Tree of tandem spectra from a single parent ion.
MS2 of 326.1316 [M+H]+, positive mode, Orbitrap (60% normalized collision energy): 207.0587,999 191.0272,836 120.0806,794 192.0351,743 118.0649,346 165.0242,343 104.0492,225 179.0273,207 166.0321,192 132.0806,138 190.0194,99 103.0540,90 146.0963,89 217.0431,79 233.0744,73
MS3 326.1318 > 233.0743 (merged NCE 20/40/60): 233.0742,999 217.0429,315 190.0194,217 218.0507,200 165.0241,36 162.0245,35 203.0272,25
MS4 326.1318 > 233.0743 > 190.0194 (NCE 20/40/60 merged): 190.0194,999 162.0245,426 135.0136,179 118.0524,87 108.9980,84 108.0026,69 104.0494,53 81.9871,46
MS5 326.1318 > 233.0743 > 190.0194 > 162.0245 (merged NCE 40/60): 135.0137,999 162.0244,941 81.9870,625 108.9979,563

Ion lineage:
C18H20N3OS+ -(C6H7N)-> C12H13N2OS+ -(C3H7)-> C9H6N2OS+ -(CO)-> C8H6N2S+
Q: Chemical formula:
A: C18H19N3OS
Q: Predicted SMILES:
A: COc1cccc2sc(N3CCN(c4ccccc4)CC3)nc12
